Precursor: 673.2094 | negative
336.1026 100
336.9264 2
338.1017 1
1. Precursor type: [2M-H]-
2. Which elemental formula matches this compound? C15H19N3O4S
3. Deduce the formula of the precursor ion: C30H37N6O8S2-
4. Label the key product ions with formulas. 336.1026 C15H18N3O4S-
5. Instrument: Bruker timsTOF Pro 2
6. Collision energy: 20 eV
7. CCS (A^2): 254.8
